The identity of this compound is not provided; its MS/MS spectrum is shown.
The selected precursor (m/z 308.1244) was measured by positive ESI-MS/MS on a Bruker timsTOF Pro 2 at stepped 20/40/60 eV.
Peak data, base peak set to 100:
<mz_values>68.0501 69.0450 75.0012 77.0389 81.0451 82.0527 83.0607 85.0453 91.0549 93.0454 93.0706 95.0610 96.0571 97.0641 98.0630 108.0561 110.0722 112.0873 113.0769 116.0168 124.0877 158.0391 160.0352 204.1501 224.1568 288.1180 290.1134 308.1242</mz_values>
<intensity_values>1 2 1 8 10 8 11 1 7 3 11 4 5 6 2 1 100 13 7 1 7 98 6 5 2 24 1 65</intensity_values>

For [M+H]+ the neutral molecule weighs 308.1244 - 1.0073 = 307.1171.
formula_candidates=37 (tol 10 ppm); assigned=C12H19F2N3O2S; error=+1.7 ppm; rdbe=4
Product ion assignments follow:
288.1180 C12H19FN3O2S+, loss of hydrogen fluoride (FH)
113.0769 C7H10F+, loss of C5H10FN3O2S
112.0873 C5H10N3+, loss of C7H10F2O2S
83.0607 C4H7N2+, loss of C8H13F2NO2S
82.0527 C4H6N2+, loss of C8H14F2NO2S
81.0451 C4H5N2+, loss of C8H15F2NO2S
77.0389 C6H5+, loss of C6H15F2N3O2S
Fragment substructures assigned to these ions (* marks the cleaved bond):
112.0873 *N(C)c1ccn(C)n1
83.0607 *c1ccn(C)n1
82.0527 *c1ccn(C)n1
81.0451 *c1ccn(C)n1
Our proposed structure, CN(c1ccn(C)n1)S(=O)(=O)CC1CCCCC1(F)F, matches the formula C12H19F2N3O2S.
Isomers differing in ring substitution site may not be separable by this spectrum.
